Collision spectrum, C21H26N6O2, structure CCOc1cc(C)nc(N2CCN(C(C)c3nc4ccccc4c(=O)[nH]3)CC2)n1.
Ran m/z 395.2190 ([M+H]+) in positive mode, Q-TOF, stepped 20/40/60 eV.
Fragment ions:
over 30%: [152.0824 [C7H10N3O+] / 178.0981 [C9H12N3O+] / 249.1721 [C13H21N4O+]]
5 to 30%: [180.1136 [C9H14N3O+] / 206.1294 [C11H16N3O+] / 395.2198 [C21H27N6O2+]]
up to 5%: [96.0815 [C6H10N+] / 109.0403 [C5H5N2O+] / 126.0668 / 154.0981 [C7H12N3O+]]
Collision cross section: 200.1
